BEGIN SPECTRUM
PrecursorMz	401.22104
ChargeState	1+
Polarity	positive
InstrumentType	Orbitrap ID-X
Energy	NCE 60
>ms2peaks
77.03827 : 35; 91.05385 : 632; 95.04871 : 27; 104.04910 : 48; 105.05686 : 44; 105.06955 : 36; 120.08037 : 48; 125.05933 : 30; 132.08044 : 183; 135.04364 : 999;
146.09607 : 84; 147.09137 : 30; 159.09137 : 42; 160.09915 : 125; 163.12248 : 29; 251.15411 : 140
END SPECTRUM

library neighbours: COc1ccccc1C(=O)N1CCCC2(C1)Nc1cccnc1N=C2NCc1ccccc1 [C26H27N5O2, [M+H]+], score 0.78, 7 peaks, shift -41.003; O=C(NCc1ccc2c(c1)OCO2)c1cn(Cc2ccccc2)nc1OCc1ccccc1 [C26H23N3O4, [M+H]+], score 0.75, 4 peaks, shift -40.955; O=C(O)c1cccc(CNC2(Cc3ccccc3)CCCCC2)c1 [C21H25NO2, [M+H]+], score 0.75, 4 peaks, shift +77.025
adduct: [M+H]+
candidate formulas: C23H32ClF3 (-1.7 ppm), C24H27F3N2 (+2.8 ppm), C26H28N2O2 (-3.3 ppm); 40 CHNOPSFCl formulas within 5 ppm
formula: C26H28N2O2
fragments: 251.15411 C17H19N2+, 160.09915 C10H12N2+, 146.09607 C10H12N+, 135.04364 C8H7O2+, 132.08044 C9H10N+, 120.08037 C8H10N+, 104.04910 C7H6N+, 91.05385 C7H7+
diagnostic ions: 135.04364 = methylenedioxybenzyl or methoxybenzoyl, 91.05385 = benzyl/tropylium, 77.03827 = phenyl
groups: ketone, methoxy, tertiary amine, aniline nitrogen, benzene ring, piperazine
smiles: COc1ccc(C(=O)CC(c2ccccc2)N2CCN(c3ccccc3)CC2)cc1
